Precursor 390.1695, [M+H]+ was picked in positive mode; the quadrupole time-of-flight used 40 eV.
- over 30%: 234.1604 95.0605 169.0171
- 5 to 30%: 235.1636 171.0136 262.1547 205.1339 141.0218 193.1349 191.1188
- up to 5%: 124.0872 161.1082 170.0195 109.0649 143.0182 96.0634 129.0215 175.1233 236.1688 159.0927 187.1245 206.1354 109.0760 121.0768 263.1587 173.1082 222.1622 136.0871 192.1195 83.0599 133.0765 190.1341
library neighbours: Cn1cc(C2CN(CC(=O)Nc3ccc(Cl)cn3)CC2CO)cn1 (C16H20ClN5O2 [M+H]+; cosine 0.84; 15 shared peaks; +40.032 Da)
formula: C19H24ClN5O2
smiles: Cn1cc(C2CN(CC(=O)Nc3ccc(Cl)cn3)CC23CCOCC3)cn1
